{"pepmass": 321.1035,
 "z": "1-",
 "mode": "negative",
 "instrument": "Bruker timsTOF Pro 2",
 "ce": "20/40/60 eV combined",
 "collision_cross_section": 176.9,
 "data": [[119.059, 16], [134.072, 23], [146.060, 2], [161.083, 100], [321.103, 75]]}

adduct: [M-H]-
formula: C14H18N4O3S
smiles: Cc1[nH]c2ncnc(NC(=O)CC3CCS(=O)(=O)C3)c2c1C
name: N-{5,6-dimethyl-7H-pyrrolo[2,3-d]pyrimidin-4-yl}-2-(1,1-dioxo-1lambda6-thiolan-3-yl)acetamide
